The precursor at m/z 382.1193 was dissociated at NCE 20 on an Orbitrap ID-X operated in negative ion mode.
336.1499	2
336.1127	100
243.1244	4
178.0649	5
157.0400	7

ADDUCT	[M+HCOO]-
FORMULA	C14H19N5O3S
NEUTRAL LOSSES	CH2O2 (formic acid from the adduct) to 336.1127
RDBE	8
GROUPS	amide; sulfonamide; pyridine; piperazine
SMILES	CNS(=O)(=O)N1CCN(C(=O)Cc2c[nH]c3ncccc23)CC1
